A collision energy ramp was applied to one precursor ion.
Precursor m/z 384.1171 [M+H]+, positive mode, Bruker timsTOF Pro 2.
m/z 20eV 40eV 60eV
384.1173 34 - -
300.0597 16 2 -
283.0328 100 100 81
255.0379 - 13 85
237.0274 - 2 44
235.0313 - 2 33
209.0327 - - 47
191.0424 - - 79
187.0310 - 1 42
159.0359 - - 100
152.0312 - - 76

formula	C17H16F3N3O4
smiles	O=C(NC1CCOCC1)c1ccc(-n2ncc(C(=O)O)c2C(F)(F)F)cc1
